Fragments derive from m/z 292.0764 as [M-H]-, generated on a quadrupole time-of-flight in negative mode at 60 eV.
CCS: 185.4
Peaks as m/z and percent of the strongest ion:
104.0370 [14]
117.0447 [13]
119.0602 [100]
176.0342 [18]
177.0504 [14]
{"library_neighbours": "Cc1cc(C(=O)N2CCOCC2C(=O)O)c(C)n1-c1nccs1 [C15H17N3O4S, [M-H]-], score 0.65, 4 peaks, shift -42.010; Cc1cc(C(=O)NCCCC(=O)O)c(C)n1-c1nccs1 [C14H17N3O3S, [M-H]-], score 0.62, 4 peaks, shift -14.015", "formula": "C13H15N3O3S", "precursor_ion": "C13H14N3O3S-", "fragments": "177.0504 C9H9N2S-, 176.0342 C9H6NO3-, 119.0602 C7H7N2-", "smiles": "Cc1cc(C(=O)NCCC(=O)O)c(C)n1-c1nccs1"}
